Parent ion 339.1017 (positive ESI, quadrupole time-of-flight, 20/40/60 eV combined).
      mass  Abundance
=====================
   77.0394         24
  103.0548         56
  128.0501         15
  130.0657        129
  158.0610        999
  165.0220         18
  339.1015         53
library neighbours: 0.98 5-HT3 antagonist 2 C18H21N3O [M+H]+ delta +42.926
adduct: [M+H]+
formula: C18H15ClN4O
smiles: Cn1cc(C(=O)NCc2cn3cc(Cl)ccc3n2)c2ccccc21
name: N-({6-chloroimidazo[1,2-a]pyridin-2-yl}methyl)-1-methyl-1H-indole-3-carboxamide
